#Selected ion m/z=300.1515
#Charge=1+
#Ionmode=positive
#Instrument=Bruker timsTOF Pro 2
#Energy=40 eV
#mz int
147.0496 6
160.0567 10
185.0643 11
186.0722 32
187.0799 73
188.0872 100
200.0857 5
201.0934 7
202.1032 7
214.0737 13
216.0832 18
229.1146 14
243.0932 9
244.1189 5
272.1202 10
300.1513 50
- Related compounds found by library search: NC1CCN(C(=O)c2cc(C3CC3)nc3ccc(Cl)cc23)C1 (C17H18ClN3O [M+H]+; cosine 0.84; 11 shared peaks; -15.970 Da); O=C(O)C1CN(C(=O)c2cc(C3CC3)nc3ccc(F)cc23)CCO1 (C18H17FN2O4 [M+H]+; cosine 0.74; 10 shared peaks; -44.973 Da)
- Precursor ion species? [M+H]+
- Give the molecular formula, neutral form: C17H18FN3O
- Report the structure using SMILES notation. NC1CCN(C(=O)c2cc(C3CC3)nc3ccc(F)cc23)C1
